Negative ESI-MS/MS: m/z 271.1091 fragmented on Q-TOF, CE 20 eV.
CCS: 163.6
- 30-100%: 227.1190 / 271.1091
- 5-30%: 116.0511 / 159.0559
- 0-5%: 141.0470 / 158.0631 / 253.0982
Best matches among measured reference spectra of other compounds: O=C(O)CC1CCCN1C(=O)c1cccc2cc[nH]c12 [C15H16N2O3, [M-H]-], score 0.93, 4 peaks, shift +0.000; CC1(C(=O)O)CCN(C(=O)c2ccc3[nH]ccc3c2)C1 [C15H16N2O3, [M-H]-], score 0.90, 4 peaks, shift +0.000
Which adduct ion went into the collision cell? [M-H]-
Possible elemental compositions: C15H16N2O3 (+1.0 ppm), C12H20ClF3O (+3.3 ppm), C9H18F2N2O5 (-7.4 ppm); 28 CHNOPSFCl formulas within 10 ppm
Give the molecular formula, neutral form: C15H16N2O3
Compound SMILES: CC(NC(=O)c1cccc2cc[nH]c12)(C(=O)O)C1CC1
Compound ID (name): 2-cyclopropyl-2-[(1H-indol-7-yl)formamido]propanoic acid
